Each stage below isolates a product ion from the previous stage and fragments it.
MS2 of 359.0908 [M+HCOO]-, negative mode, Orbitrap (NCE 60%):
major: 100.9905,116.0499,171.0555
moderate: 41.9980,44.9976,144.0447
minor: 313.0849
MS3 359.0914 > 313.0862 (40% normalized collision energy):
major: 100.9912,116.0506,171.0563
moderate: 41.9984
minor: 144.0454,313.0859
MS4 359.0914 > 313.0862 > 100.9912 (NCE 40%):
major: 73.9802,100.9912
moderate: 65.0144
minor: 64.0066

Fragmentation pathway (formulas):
C17H16ClN4O3- -(CH2O2)-> C16H14ClN4O- -(C13H12N2O)-> C3H2ClN2-
1. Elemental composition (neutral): C16H15ClN4O
2. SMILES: O=C(c1cc2ccccc2[nH]1)N1CC(Cn2cc(Cl)cn2)C1
